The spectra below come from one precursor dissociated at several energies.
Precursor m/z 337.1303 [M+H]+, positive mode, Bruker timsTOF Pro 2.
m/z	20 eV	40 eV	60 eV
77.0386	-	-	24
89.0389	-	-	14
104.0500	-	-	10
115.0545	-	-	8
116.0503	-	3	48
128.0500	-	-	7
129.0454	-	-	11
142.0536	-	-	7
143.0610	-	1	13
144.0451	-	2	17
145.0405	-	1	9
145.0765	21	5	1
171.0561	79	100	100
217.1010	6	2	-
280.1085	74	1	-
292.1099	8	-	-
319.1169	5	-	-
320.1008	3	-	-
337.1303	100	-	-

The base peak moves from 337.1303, C18H17N4O3+, at the lowest energy to 171.0561, C10H7N2O+, at the highest.
formula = C18H16N4O3
smiles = NC(=O)COc1cccc(NC(=O)c2cnn(-c3ccccc3)c2)c1
